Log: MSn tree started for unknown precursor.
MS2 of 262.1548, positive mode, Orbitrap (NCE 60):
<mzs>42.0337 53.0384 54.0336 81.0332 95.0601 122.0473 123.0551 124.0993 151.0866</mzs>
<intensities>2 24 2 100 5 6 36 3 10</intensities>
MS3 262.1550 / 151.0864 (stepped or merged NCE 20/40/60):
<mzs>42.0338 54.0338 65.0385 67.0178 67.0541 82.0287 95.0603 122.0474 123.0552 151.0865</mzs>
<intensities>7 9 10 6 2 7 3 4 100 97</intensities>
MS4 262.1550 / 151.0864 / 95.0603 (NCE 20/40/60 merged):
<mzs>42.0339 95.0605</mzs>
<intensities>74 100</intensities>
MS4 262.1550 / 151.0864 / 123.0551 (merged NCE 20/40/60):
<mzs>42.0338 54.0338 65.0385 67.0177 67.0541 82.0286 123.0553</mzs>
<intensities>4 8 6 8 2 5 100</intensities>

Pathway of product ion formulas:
C14H20N3O2+, minus C6H9NO gives C8H11N2O+, minus C3H4O gives C5H7N2+
C14H20N3O2+, minus C6H9NO gives C8H11N2O+, minus C2H4 gives C6H7N2O+
Q: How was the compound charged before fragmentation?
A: [M+H]+
Q: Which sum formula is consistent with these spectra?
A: C14H19N3O2
Q: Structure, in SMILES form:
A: CCn1nc(C)c(C(=O)N(C)Cc2ccoc2)c1C
